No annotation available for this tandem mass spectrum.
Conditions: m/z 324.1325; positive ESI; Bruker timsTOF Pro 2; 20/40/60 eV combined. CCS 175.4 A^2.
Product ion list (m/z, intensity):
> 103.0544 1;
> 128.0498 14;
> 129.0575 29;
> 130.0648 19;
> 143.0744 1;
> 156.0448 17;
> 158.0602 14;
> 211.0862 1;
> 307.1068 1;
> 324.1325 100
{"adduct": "[M+H]+", "neutral_mass": "323.1245", "formula": "C16H16F3N3O", "groups": "amide, primary amine, benzene ring, pyridine, piperidine, trifluoromethyl", "smiles": "NC1CCC(C(F)(F)F)N(C(=O)c2ccc3ncccc3c2)C1"}
